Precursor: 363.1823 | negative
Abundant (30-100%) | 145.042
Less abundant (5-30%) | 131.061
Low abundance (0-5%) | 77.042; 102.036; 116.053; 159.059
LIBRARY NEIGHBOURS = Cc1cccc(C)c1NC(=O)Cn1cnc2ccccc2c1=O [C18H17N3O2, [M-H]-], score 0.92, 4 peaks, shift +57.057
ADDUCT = [M-H]-
NEUTRAL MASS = 364.1899
CANDIDATE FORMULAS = C21H24N4O2 (-1.0 ppm), C18H33FO2S2 (-2.8 ppm), C15H29ClN4O4 (+5.1 ppm), C18H27F3O4 (+9.4 ppm); 46 CHNOPSFCl formulas within 10 ppm
FORMULA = C21H24N4O2
FRAGMENTS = 145.042 C8H5N2O-; 131.061 C8H7N2-; 77.042 C6H5-
SMILES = CCN(CCCNC(=O)Cn1cnc2ccccc2c1=O)c1ccccc1
INSTRUMENT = Bruker timsTOF Pro 2
COLLISION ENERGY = 60 eV
CCS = 193.1
